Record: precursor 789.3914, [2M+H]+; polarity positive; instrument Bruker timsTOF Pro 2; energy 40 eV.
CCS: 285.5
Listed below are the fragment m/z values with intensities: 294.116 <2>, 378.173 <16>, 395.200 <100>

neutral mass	394.1926
precursor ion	C40H61N4O8S2+
fragments	378.173 C20H28NO4S+
formula	C20H30N2O4S
rdbe	7
groups	primary amine; sulfonamide; benzene ring; piperidine
smiles	CC1(C)Cc2cc(S(=O)(=O)N3CCCCC3C3CC(N)CCO3)ccc2O1
